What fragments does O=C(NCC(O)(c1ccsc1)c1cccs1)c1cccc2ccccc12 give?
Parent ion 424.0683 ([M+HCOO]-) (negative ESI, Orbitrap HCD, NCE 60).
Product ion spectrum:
**> 30 %** 44.9979, 82.9959 [C4H3S-], 138.0018 [C6H4NOS-], 165.9968 [C7H4NO2S-]
**5–30 %** 139.0097 [C6H5NOS-], 182.0611 [C12H8NO-], 210.0562 [C13H8NO2-], 234.0562, 276.0492 [C17H10NOS-], 294.0600 [C17H12NO2S-]
**≤ 5 %** 41.9982 [CNO-], 110.0069 [C5H4NS-], 166.0661 [C12H8N-], 171.0451, 232.0770, 239.0539, 260.0720, 266.0648 [C16H12NOS-], 267.0486
